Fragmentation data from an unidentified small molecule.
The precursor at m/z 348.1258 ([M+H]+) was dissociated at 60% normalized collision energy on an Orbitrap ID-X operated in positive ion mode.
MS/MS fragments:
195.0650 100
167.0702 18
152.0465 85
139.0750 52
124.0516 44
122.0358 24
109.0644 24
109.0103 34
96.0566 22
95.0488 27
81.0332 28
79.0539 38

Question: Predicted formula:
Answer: C18H21NO4S
Question: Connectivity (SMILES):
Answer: COc1cc(C(=O)NCC2(c3cccs3)CC2)cc(OC)c1OC
